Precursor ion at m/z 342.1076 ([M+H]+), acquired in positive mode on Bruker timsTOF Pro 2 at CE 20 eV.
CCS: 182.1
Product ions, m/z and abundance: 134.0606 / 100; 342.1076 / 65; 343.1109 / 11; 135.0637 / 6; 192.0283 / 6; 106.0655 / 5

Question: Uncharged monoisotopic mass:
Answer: 341.0998
Question: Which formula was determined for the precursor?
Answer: C18H17FN3OS+
Question: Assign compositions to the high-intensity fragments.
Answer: 192.0283 C10H7FNS+, 134.0606 C8H8NO+, 106.0655 C7H8N+
Question: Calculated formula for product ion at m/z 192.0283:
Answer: C10H7FNS+
Question: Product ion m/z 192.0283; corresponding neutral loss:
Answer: C8H10N2O
Question: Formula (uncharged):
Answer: C18H16FN3OS
Question: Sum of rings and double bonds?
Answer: 12
Question: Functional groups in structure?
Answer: amide; benzene ring; pyridine; thiazole; aryl fluoride
Question: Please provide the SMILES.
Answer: Cc1ccc(C(=O)NCc2nc(-c3ccccc3F)cs2)c(C)n1
